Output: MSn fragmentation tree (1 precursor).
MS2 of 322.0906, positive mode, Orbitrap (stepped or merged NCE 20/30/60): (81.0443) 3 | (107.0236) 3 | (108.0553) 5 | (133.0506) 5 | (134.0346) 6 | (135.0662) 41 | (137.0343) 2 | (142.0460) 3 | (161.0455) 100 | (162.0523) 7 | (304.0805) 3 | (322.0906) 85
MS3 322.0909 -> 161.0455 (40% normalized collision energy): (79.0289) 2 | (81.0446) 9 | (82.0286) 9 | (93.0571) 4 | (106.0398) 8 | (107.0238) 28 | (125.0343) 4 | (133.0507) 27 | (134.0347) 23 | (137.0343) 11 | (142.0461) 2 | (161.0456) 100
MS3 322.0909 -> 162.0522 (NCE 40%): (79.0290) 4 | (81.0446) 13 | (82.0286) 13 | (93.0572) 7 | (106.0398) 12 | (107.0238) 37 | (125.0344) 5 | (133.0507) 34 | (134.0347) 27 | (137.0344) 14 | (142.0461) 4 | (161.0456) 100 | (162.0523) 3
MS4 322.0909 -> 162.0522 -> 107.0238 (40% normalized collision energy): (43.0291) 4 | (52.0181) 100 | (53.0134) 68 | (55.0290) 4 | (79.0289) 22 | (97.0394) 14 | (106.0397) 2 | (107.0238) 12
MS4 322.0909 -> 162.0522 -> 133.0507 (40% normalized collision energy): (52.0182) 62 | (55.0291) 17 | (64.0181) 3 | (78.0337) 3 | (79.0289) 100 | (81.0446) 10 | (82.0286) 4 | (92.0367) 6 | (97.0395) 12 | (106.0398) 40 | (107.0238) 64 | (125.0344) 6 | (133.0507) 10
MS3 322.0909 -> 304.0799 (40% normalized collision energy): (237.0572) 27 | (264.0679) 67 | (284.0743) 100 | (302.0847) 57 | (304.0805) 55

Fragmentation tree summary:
C14H11F3N5O+ -(C7H6F3N)-> C7H5N4O+
C14H11F3N5O+ -(C7H4N4O)-> C7H7F3N+
C14H11F3N5O+ -(H2O)-> C14H9F3N5+
{"adduct": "[M+H]+", "formula": "C14H10F3N5O", "smiles": "c1ccc(NC(=O)Nc2cccc(C(F)(F)F)c2)c2ncnn12", "name": "3-{[1,2,4]TRIAZOLO[1,5-A]PYRIDIN-8-YL}-1-[3-(TRIFLUOROMETHYL)PHENYL]UREA"}
